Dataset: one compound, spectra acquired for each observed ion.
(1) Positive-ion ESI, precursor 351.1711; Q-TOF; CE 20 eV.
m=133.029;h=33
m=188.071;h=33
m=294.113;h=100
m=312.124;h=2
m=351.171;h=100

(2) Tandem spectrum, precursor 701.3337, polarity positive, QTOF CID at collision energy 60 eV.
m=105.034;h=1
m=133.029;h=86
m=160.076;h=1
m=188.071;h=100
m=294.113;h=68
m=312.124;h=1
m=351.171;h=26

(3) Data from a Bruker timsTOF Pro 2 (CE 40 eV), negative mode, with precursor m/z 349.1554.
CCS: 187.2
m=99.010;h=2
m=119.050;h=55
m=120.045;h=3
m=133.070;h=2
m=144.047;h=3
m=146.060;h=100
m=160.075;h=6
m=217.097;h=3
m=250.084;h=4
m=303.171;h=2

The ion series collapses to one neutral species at 350.1638 from 351.1711 as [M+H]+, 350.1632 from 701.3337 as [2M+H]+, 350.1627 from 349.1554 as [M-H]-.
1. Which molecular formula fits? C21H22N2O3
2. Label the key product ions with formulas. from the [M+H]+ precursor, 294.113 C18H16NO3+; 188.071 C11H10NO2+; 133.029 C8H5O2+
3. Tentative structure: COc1cccc2c1CN(C(=O)c1cccc(C(=O)NC3CC3)c1)CC2
